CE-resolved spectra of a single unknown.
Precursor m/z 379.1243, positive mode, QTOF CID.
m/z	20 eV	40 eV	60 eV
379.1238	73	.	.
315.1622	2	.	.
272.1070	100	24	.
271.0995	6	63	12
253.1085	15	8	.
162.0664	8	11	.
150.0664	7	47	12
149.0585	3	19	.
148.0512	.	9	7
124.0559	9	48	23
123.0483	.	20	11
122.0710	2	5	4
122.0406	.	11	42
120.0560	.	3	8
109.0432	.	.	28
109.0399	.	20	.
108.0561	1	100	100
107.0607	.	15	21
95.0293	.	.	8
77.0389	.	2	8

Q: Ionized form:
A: [M+H]+
Q: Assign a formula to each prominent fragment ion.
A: 271.0995 C14H12FN4O+, 253.1085 C14H13N4O+, 162.0664 C8H8N3O+, 150.0664 C7H8N3O+, 124.0559 C7H7FN+, 122.0406 C7H5FN+, 108.0561 C5H6N3+
Q: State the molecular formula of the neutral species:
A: C17H19FN4O3S
Q: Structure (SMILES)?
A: CC(C)S(=O)(=O)N(Cc1cc(-c2cnn(C)c2)no1)c1ccccc1F
